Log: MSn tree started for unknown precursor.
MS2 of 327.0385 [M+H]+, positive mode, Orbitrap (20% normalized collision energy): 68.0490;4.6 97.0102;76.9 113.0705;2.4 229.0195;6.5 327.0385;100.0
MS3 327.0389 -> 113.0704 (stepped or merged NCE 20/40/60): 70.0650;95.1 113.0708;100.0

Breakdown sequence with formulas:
C14H16ClN2OS2+ -(C9H7ClS2)-> C5H9N2O+
Empirical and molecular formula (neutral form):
C14H15ClN2OS2
Annotation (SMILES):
O=C(NC1CCN(Cc2ccsc2)C1)c1ccc(Cl)s1
